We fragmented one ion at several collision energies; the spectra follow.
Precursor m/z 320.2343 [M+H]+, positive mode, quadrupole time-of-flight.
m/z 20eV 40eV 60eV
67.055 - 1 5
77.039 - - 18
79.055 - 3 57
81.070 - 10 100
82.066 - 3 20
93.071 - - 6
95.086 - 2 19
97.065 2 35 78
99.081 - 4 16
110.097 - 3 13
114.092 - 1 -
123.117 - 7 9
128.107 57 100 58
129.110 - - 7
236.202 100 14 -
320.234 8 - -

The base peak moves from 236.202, C15H26NO+, at the lowest energy to 81.070, C6H9+, at the highest.
fragments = 236.202 C15H26NO+; 128.107 C7H14NO+; 110.097 C7H12N+; 99.081 C6H11O+; 97.065 C6H9O+; 95.086 C7H11+; 82.066 C5H8N+; 81.070 C6H9+
formula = C18H29N3O2
smiles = CC1=CCCC(C)C1CNC(c1nc(C)no1)C1CCOCC1
